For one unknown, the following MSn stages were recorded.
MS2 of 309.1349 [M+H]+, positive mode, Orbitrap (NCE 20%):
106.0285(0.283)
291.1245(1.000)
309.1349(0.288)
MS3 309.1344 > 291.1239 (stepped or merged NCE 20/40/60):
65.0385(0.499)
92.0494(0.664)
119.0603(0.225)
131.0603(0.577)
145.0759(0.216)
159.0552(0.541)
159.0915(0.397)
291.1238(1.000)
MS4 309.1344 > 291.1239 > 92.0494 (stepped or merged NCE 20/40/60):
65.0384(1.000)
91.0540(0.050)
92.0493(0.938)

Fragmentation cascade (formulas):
C17H17N4O2+ -(H2O)-> C17H15N4O+
{"formula": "C17H16N4O2", "name": "nifenazone", "smiles": "Cc1c(NC(=O)c2cccnc2)c(=O)n(-c2ccccc2)n1C"}
